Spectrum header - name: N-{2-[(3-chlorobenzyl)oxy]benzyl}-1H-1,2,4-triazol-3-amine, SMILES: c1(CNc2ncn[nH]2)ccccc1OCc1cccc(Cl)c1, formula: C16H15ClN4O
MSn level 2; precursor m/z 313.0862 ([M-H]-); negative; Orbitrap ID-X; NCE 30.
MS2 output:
**Tall (above 30% of base peak)** 82.028 [C2H2N4-]; 171.067 [C9H7N4-]
**Medium (5-30%)** 141.011 [C7H6ClO-]; 187.062 [C9H7N4O-]; 207.043
**Short (below 5%)** 83.036 [C2H3N4-]; 95.036 [C3H3N4-]; 111.000 [C6H4Cl-]; 125.016 [C7H6Cl-]; 169.051 [C9H5N4-]; 173.082 [C9H9N4-]; 313.085 [C16H14ClN4O-]
